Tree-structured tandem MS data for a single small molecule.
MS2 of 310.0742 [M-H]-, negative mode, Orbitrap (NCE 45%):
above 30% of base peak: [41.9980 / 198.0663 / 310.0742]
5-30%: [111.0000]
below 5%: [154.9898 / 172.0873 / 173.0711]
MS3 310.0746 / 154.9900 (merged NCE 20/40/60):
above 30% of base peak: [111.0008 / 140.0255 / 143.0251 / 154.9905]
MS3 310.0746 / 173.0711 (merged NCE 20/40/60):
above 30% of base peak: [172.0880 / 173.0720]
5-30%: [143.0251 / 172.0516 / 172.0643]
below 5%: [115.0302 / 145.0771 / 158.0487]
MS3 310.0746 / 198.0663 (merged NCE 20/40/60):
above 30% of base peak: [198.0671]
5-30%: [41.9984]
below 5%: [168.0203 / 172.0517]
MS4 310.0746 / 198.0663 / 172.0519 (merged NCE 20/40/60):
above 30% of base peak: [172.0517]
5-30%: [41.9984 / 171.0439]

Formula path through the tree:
C17H13ClN3O-, minus C6H5Cl gives C11H8N3O-, minus C2H2 gives C9H6N3O-
What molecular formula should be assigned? C17H14ClN3O. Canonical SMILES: Cc1nc2ccc(NC(=O)c3ccc(Cl)cc3)cc2nc1C.
